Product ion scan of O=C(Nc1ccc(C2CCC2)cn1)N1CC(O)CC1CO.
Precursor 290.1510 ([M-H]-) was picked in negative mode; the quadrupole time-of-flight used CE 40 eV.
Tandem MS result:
80.050 <5> 92.051 <10> 96.044 <5> 98.061 <3> 114.056 <9> 116.073 <8> 119.063 <100> 147.091 <7>
